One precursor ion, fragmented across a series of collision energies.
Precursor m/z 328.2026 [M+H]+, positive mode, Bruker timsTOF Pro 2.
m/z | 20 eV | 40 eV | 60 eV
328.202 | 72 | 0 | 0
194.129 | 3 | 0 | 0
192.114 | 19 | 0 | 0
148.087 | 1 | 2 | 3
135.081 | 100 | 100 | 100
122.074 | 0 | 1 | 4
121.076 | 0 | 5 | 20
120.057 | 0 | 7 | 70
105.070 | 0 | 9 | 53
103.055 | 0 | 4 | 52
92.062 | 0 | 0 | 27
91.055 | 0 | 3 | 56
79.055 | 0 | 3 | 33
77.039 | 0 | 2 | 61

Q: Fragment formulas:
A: 192.114 C10H14N3O+; 135.081 C9H11O+; 121.076 C7H9N2+; 120.057 C6H6N3+; 105.070 C8H9+; 103.055 C8H7+; 92.062 C7H8+; 91.055 C7H7+
Q: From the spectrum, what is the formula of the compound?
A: C19H25N3O2
Q: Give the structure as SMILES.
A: c1(OC)cc(CNc2cccnc2N2CCC(O)CC2)ccc1C
